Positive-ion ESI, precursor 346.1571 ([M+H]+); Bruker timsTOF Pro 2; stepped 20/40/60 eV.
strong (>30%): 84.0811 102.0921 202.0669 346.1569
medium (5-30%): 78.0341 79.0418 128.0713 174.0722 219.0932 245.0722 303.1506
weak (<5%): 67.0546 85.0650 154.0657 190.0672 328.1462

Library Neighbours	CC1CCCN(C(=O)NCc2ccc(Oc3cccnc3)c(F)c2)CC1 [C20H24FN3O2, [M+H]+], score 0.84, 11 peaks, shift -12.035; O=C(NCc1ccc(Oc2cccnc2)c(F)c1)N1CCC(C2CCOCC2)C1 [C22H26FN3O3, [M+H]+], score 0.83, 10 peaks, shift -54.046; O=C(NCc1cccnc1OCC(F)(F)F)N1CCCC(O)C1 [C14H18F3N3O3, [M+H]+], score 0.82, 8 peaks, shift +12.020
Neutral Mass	345.1489
Formula	C18H20FN3O3
Fragments	245.0722 C13H10FN2O2+; 219.0932 C12H12FN2O+; 202.0669 C12H9FNO+; 128.0713 C6H10NO2+; 102.0921 C5H12NO+; 84.0811 C5H10N+; 79.0418 C5H5N+; 78.0341 C5H4N+
Smiles	C(=O)(NCc1ccc(Oc2cccnc2)c(F)c1)N1CCCC1CO
